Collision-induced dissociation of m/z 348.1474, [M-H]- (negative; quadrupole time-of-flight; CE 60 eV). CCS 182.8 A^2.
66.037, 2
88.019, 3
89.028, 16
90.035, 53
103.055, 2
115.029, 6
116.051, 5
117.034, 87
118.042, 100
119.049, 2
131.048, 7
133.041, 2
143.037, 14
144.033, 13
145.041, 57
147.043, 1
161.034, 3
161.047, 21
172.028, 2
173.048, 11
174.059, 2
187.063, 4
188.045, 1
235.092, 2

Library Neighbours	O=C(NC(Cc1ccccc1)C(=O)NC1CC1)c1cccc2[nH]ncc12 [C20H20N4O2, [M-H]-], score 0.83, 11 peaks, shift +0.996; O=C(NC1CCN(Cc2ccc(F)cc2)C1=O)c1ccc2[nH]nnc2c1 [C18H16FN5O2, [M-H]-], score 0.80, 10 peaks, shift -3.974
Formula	C19H19N5O2
Fragments	161.047 C7H5N4O-, 118.042 C6H4N3-, 90.035 C6H4N-
Rdbe	13
Groups	amide; benzene ring
Smiles	O=C(NC(Cc1ccccc1)C(=O)NC1CC1)c1cccc2nn[nH]c12
